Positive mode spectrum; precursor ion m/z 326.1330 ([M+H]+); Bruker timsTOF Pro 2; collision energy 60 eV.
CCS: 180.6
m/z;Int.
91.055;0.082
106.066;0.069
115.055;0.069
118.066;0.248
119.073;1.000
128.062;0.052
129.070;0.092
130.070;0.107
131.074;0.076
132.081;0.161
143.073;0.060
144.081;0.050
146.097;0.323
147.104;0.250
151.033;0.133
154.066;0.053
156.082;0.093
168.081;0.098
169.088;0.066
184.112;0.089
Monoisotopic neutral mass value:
325.1249
Which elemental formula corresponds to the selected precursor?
C18H20N3OS+
Propose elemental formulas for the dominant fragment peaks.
147.104 C10H13N+; 146.097 C10H12N+; 119.073 C8H9N+
What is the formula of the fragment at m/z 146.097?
C10H12N+
Q: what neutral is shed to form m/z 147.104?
C8H7N2OS
Substructure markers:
91.055 = benzyl/tropylium
What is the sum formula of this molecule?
C18H19N3OS
RDB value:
11
Structural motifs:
aniline nitrogen, benzene ring, thiazole, pyrimidine
Any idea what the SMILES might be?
Cc1csc2nc(CNc3cccc4c3CCCC4)cc(=O)n12
